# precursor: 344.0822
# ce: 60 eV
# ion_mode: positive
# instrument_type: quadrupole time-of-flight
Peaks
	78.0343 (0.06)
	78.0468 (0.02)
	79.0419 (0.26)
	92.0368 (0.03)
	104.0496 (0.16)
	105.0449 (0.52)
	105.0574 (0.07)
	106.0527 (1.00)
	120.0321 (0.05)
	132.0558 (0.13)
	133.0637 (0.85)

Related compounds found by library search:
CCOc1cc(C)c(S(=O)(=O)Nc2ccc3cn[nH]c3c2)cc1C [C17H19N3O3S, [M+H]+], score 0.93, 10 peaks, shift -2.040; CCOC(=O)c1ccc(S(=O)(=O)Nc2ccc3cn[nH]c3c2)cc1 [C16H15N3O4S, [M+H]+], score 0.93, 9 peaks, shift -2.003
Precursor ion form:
[M+H]+
Formula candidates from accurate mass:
C15H13N5O3S (+3.0 ppm), C12H11F2N5O5 (+6.1 ppm), C10H13F4N5O2S (+6.7 ppm); 92 CHNOPSFCl formulas within 10 ppm
What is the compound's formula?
C15H13N5O3S
Structural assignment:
c1n[nH]c2cc(NS(=O)(=O)c3cnc4onc(CC)c4c3)ccc12
